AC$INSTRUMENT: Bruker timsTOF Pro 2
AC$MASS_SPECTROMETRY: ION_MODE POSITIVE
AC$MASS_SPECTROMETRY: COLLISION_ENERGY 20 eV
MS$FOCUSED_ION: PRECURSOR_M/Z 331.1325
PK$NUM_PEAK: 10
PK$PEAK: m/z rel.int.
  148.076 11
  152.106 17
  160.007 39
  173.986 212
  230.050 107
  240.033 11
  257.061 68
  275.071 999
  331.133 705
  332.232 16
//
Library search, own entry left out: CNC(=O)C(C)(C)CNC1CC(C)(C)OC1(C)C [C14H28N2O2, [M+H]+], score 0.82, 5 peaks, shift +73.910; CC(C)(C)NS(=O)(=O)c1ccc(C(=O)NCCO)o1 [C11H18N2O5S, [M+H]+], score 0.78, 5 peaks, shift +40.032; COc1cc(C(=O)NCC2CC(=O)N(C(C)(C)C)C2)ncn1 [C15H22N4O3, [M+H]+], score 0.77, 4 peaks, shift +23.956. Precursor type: [M+H]+. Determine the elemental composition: C14H22N2O5S. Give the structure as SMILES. o1c(C(=O)N2CC(O)(CC)C2)ccc1S(=O)(=O)NC(C)(C)C.
